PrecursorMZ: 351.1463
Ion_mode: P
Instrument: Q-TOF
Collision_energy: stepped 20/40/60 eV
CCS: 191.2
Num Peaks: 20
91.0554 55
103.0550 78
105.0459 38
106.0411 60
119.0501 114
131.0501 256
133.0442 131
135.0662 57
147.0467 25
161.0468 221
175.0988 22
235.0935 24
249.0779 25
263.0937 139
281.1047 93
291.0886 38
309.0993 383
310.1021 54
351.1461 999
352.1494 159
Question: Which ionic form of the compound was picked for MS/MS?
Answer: [M+H]+
Question: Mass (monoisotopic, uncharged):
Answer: 350.1379
Question: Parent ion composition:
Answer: C19H19N4O3+
Question: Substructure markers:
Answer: 91.0554 = benzyl/tropylium
Question: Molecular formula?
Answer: C19H18N4O3
Question: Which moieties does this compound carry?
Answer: lactone; amide; benzene ring; pyridine; pyrazole
Question: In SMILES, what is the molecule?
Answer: CC(C)n1ncc2cc(NC(=O)C3Cc4ccccc4C(=O)O3)cnc21
Question: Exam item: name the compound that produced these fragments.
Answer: 1-oxo-N-[1-(propan-2-yl)-1H-pyrazolo[3,4-b]pyridin-5-yl]-3,4-dihydro-1H-2-benzopyran-3-carboxamide
